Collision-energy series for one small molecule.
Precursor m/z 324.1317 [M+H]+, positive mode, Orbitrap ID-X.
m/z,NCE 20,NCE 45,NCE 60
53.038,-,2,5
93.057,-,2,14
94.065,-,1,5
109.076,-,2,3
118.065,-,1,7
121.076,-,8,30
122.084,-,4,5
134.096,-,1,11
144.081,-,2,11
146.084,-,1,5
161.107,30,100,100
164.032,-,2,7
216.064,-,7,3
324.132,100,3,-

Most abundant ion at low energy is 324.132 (C16H17F3N3O+); at high energy it is 161.107 (C10H13N2+).
Formula	C16H16F3N3O
Smiles	Cc1cc(N2CCC(Oc3ccc(C(F)(F)F)cn3)C2)ccn1
